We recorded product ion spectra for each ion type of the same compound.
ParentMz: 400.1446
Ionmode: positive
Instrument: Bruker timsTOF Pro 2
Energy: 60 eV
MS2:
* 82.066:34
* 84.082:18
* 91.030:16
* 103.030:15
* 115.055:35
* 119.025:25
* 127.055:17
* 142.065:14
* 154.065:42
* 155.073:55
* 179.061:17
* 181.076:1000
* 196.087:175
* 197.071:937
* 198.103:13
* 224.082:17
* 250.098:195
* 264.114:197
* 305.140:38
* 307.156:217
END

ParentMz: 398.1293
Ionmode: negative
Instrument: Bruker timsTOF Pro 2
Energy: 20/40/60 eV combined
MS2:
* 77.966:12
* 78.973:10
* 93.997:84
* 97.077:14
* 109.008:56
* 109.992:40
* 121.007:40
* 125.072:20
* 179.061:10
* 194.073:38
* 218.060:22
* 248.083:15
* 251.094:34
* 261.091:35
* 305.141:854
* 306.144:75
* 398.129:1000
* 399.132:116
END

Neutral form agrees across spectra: 399.1373 from 400.1446 as [M+H]+, 399.1366 from 398.1293 as [M-H]-.
Question: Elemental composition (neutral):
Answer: C19H21N5O3S
Question: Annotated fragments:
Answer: from the [M+H]+ precursor, 307.156 C18H19N4O+, 264.114 C16H14N3O+, 250.098 C15H12N3O+, 197.071 C12H9N2O+, 196.087 C12H10N3+
Question: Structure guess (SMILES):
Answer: CNS(=O)(=O)N1CCC(c2nc(-c3ccc(-c4ccccc4)nc3)no2)CC1
